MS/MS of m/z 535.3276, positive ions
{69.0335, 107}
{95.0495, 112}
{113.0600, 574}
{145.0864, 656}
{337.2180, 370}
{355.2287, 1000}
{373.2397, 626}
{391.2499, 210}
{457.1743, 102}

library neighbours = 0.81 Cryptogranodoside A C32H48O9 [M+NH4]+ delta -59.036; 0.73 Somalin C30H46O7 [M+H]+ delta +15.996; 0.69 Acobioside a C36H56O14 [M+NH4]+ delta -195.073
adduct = [M+H]+
formula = C30H46O8
fragments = 373.2397 C23H33O4+; 355.2287 C23H31O3+; 145.0864 C7H13O3+
np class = Terpenoids > Steroids
smiles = COC1CC(OC2CCC3(C)C4CCC5(C)C(C6=CC(=O)OC6)CCC5(O)C4CCC3(O)C2)OC(C)C1O
name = Periplocymarin
reported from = Periploca sepium, Strophanthus kombe, Strophanthus eminii, Periploca forrestii and others
instrument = Orbitrap ID-X
collision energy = NCE 15
